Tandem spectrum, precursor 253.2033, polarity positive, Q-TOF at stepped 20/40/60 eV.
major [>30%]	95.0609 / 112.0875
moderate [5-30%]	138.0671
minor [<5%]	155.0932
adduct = [M+H]+
neutral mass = 252.1950
fragments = 138.0671 C6H8N3O+, 112.0875 C5H10N3+, 95.0609 C5H7N2+
formula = C13H24N4O
smiles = CCC(CC)(CC)NC(=O)NCc1nccn1C
